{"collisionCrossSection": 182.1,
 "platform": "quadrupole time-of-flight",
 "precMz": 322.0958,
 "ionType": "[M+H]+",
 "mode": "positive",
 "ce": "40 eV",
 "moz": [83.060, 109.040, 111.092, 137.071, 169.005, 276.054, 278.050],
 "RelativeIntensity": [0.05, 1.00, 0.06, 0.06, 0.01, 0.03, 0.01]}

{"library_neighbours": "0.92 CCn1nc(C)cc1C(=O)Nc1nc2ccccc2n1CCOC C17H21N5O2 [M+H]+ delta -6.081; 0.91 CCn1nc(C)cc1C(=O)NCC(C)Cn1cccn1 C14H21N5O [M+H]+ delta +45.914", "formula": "C15H16ClN3O3", "precursor_ion": "C15H17ClN3O3+", "groups": "ester; amide; methoxy; benzene ring; pyrazole; aryl chloride", "smiles": "CCn1nc(C)cc1C(=O)Nc1cc(Cl)cc(C(=O)OC)c1"}
